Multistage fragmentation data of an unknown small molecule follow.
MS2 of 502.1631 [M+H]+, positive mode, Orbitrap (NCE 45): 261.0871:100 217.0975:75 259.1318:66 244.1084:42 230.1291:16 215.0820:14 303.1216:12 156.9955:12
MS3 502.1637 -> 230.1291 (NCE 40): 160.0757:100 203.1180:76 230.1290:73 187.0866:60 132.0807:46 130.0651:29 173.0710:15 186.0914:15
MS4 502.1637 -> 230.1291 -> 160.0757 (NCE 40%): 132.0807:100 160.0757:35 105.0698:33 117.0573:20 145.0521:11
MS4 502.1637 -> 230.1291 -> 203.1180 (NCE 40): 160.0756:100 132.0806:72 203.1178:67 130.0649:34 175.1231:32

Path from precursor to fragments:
C24H28N3O7S+ -(C11H12O6S)-> C13H16N3O+ -(C3H6N2)-> C10H10NO+
C24H28N3O7S+ -(C11H12O6S)-> C13H16N3O+ -(CHN)-> C12H15N2O+
1. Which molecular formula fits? C24H27N3O7S
2. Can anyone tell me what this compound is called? Asapiprant
3. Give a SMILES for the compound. CC(C)Oc1ccc(S(=O)(=O)N2CCN(c3ccc(-c4ncco4)c(OCC(=O)O)c3)CC2)cc1
